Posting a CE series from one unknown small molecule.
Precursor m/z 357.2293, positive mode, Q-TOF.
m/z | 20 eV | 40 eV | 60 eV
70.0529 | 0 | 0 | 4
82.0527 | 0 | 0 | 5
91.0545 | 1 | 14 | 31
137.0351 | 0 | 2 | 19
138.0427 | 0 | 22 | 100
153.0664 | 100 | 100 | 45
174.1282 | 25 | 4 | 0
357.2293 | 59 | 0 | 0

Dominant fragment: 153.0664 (C7H9N2O2+) at low energy, 138.0427 (C6H6N2O2+) at high energy.
1. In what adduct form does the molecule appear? [M+H]+
2. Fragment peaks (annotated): 174.1282 C12H16N+, 153.0664 C7H9N2O2+, 138.0427 C6H6N2O2+, 137.0351 C6H5N2O2+, 91.0545 C7H7+
3. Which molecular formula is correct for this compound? C20H28N4O2
4. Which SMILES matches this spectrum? COc1c(C(=O)N(C)C2CCN(Cc3ccccc3)CC2)c(C)nn1C
